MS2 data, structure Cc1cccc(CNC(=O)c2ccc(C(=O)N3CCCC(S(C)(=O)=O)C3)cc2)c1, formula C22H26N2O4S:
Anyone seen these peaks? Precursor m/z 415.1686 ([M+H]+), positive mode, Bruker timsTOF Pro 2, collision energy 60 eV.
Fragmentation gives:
77.0396 [0.46]
103.0186 [0.23]
104.0260 [0.38]
105.0341 [1.00]
105.0705 [0.87]
118.0659 [0.29]
129.0708 [0.12]
154.0779 [0.15]
165.0708 [0.18]
166.0780 [0.19]
179.0863 [0.52]
180.0840 [0.33]
181.0892 [0.94]
196.1131 [0.53]
224.1075 [0.12]
252.1030 [0.33]
Collision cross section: 211.2
